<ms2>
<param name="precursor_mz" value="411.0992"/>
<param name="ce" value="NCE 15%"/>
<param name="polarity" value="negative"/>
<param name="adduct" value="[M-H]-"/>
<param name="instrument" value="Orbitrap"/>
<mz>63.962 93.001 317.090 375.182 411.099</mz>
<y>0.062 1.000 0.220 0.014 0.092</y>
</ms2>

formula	C19H19F3N2O3S
smiles	CCS(=O)(=O)N1CCCc2cc(NC(=O)c3ccccc3C(F)(F)F)ccc21
name	N-[1-(ethanesulfonyl)-1,2,3,4-tetrahydroquinolin-6-yl]-2-(trifluoromethyl)benzamide
